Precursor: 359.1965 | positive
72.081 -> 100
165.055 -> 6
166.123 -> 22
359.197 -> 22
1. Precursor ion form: [M+H]+
2. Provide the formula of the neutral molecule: C20H26N2O4
3. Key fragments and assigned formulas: 166.123 C10H16NO+; 165.055 C9H9O3+; 72.081 C4H10N+
4. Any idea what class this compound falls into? Benzoic acids and derivatives
5. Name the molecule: Itopride
6. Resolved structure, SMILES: c1cc(CNC(=O)c2ccc(OC)c(OC)c2)ccc1OCCN(C)C
7. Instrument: Orbitrap ID-X
8. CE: NCE 20
